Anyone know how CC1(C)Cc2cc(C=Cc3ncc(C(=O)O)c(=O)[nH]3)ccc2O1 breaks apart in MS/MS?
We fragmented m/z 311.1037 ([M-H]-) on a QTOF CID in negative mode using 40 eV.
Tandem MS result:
Major (> 30 %) at m/z 267.1145 [C16H15N2O2-]; 198.0927.
Moderate (5–30 %) at m/z 173.0978 [C12H13O-]; 93.0096 [C4HN2O-].
Minor (≤ 5 %) at m/z 251.0826 [C15H11N2O2-]; 237.0665 [C14H9N2O2-]; 211.0521 [C12H7N2O2-]; 199.0766.
